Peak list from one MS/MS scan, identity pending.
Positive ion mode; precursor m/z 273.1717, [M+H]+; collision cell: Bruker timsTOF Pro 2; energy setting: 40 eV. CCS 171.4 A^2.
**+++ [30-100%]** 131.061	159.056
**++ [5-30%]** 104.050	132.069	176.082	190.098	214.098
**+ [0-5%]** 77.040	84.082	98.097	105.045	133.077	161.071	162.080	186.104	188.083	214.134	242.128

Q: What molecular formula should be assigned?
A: C15H20N4O
Q: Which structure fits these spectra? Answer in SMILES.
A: Cc1cn2ccc(C(=O)N(C)C3(CN)CCC3)cc2n1
